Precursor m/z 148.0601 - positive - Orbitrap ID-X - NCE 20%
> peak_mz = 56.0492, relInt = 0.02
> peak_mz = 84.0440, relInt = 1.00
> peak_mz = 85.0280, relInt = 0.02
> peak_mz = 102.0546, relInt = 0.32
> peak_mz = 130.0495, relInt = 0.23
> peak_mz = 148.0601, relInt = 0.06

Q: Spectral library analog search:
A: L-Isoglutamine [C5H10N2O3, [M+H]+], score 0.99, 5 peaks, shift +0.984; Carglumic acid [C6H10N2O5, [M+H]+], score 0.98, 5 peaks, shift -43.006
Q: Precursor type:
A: [M+H]+
Q: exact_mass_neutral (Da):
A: 147.0532
Q: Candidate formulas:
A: C5H9NO4 (-2.3 ppm)
Q: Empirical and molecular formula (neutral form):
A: C5H9NO4
Q: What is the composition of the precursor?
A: C5H10NO4+
Q: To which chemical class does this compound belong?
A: Carboxylic acids and derivatives / Amino acids, peptides, and analogues
Q: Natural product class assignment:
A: Amino acids and Peptides / Small peptides / Aminoacids
Q: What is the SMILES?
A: NC(CCC(=O)O)C(=O)O
Q: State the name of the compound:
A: L-glutamic acid
Q: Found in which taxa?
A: Caenorhabditis elegans, Pisum sativum, Escherichia coli, Vicia faba, among others
